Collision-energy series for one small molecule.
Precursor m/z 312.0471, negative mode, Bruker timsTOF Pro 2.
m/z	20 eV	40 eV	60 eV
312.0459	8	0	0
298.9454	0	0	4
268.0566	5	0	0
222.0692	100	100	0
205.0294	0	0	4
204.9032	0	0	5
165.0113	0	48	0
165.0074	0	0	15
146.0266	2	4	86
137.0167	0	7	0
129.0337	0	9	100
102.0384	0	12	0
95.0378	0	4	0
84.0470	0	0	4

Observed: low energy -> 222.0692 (C12H13ClNO-) base peak; high energy -> 129.0337 (C9H5O-) base peak.
Question: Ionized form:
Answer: [M-H]-
Question: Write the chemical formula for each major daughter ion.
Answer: 222.0692 C12H13ClNO-, 165.0113 C9H6ClO-, 146.0266 C5H8NO2S-, 129.0337 C9H5O-, 102.0384 C4H8NS-
Question: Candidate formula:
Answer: C14H16ClNO3S
Question: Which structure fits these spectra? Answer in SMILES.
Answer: O=C(CCc1ccccc1Cl)NC1(C(=O)O)CCSC1
Question: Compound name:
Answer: 3-[3-(2-chlorophenyl)propanamido]thiolane-3-carboxylic acid
